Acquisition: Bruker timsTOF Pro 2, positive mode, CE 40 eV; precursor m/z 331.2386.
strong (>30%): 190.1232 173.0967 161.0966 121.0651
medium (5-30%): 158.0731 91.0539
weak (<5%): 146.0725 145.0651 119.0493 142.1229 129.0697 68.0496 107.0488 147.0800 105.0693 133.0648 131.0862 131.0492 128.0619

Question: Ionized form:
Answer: [M+H]+
Question: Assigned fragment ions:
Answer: 190.1232 C12H16NO+; 173.0967 C12H13O+; 161.0966 C11H13O+
Question: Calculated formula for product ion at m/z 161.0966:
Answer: C11H13O+
Question: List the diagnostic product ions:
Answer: 91.0539 = benzyl/tropylium
Question: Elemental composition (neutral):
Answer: C20H30N2O2
Question: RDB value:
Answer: 7
Question: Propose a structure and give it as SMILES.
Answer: COc1cccc(C2CCCN2CCC(=O)NC2CCCCC2)c1
Question: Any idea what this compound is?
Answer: N-cyclohexyl-3-[2-(3-methoxyphenyl)pyrrolidin-1-yl]propanamide
